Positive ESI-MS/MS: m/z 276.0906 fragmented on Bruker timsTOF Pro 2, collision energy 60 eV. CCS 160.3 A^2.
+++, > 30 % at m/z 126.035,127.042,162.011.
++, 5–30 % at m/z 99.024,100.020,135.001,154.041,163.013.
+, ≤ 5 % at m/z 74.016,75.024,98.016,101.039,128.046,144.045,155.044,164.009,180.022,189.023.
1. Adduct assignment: [M+H]+
2. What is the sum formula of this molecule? C14H14ClN3O
3. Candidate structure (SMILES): C(=O)(c1nc2ccccc2cc1Cl)N1CCNCC1
